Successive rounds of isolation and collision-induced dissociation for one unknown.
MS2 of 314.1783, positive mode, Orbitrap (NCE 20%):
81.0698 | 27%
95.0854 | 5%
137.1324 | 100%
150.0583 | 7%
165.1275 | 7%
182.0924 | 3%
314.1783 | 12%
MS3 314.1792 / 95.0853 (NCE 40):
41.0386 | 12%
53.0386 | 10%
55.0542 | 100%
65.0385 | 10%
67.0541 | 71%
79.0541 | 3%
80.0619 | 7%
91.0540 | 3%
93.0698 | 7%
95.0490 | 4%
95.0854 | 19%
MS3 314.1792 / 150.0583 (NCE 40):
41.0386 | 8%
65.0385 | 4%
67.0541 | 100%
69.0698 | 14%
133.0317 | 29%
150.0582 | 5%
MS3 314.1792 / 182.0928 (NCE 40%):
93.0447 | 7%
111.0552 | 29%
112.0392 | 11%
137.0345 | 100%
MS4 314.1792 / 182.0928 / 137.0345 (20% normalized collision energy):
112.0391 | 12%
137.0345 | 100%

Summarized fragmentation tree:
C16H28NO3S+, minus C9H17NO3S gives C7H11+
C16H28NO3S+, minus C11H16O gives C5H12NO2S+
Anyone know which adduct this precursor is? [M+H]+. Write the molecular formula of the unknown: C16H27NO3S. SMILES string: C1CS(=O)(=O)CCC1NC(=O)C1CCC2CCCCC2C1.
